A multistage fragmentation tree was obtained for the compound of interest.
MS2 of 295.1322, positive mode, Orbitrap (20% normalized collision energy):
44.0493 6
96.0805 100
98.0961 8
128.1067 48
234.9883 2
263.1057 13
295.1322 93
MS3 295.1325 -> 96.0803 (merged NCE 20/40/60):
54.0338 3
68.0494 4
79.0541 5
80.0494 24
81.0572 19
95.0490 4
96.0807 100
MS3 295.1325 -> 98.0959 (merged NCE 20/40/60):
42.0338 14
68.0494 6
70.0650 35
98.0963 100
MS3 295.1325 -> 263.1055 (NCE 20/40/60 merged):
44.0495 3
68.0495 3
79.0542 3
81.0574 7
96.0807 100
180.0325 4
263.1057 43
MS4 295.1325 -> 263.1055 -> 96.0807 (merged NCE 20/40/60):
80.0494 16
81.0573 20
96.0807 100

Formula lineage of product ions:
C14H20ClN4O+ -(C8H10ClN3O)-> C6H10N+
C14H20ClN4O+ -(C8H8ClN3O)-> C6H12N+
C14H20ClN4O+ -(CH4O)-> C13H16ClN4+ -(C7H6ClN3)-> C6H10N+
Which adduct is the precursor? [M+H]+
Proposed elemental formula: C14H19ClN4O
In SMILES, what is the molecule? COCC1(CNc2nc(C)c(C#N)cc2Cl)CCCN1
